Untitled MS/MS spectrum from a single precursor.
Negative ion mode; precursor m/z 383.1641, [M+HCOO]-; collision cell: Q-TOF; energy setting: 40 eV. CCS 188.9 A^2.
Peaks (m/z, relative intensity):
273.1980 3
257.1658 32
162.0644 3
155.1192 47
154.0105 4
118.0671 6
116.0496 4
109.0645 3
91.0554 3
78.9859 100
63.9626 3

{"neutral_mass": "338.1664", "formula": "C17H26N2O3S", "smiles": "c1(CNC(=O)CCC2CCNCC2)ccccc1CS(C)(=O)=O"}
